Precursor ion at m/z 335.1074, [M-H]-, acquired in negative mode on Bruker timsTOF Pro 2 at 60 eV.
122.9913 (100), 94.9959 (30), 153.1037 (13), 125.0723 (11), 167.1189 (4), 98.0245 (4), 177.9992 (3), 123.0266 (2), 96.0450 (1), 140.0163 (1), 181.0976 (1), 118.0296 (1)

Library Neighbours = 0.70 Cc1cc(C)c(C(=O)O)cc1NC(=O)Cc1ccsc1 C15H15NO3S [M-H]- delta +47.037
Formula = C16H20N2O4S
Rdbe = 8
Groups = carboxylic acid, amide, lactam, piperidine, thiophene
Smiles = O=C(O)C1CC(=O)N(C2CCN(C(=O)Cc3ccsc3)CC2)C1
Name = 5-oxo-1-{1-[2-(thiophen-3-yl)acetyl]piperidin-4-yl}pyrrolidine-3-carboxylic acid
